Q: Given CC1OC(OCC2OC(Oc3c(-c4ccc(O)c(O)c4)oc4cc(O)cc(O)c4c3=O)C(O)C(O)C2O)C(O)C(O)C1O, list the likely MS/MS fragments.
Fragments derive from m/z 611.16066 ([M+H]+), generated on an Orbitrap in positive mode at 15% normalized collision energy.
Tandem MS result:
MAJOR | 303.04982
MODERATE | 85.02782 129.05402
MINOR | 71.04883 147.06476 465.10135
